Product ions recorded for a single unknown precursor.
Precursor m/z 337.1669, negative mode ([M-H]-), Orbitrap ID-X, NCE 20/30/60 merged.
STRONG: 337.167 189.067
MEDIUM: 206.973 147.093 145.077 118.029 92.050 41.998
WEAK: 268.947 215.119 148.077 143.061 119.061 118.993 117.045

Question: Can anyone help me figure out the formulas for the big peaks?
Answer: 189.067 C10H9N2O2-, 147.093 C9H11N2-, 118.029 C7H4NO-, 92.050 C6H6N-, 41.998 CNO-
Question: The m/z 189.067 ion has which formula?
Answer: C10H9N2O2-
Question: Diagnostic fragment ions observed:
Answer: 41.998 = cyanate
Question: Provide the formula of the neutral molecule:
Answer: C19H22N4O2
Question: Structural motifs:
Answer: amide; urea; benzene ring; pyridine; pyrrolidine
Question: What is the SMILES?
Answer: CCNC(=O)c1ccc(NC(=O)N2CCCC2c2cccnc2)cc1
